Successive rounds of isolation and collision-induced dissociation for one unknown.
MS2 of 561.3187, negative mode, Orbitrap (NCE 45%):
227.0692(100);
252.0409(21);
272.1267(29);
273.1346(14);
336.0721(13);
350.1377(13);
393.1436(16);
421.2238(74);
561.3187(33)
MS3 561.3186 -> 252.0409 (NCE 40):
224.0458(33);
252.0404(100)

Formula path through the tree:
C31H41N6O4- -(C18H35N3O)-> C13H6N3O3-
Which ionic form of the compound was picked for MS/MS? [M-H]-
From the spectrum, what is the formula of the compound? C31H42N6O4
Best-matching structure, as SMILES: CCN1C(C)(C)CC(Oc2ccc(C(=O)Nc3ccc(NC(=O)Nc4cc(C(C)(C)C)on4)cc3)nc2)CC1(C)C
